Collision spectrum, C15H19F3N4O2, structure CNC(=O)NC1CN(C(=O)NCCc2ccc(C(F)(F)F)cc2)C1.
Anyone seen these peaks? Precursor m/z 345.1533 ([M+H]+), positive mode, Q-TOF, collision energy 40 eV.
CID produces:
strong (>30%): 113.0716 [C5H9N2O+] 156.0775 [C6H10N3O2+] 130.0981 [C5H12N3O+] 173.0575 [C9H8F3+]
medium (5-30%): 99.0557 [C4H7N2O+] 153.0522 133.0455
weak (<5%): 190.0824 [C9H11F3N+] 85.0764 [C4H9N2+]
Collision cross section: 170.0
